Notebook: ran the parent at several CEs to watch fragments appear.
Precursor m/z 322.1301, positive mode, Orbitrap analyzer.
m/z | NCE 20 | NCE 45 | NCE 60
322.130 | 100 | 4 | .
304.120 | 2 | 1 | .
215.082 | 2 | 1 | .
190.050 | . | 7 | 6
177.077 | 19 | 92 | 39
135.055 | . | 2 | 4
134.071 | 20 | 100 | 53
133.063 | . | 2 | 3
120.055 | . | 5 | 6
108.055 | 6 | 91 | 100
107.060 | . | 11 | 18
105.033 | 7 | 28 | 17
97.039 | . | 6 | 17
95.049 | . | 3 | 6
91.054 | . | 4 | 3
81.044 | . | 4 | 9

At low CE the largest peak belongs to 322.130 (C17H16N5O2+); by high CE, 108.055 (C5H6N3+) is largest.
The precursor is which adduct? [M+H]+
Which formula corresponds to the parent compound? C17H15N5O2
Structure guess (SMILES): O=C(NC1CN(c2cnccn2)C1)c1cc(-c2ccccc2)on1
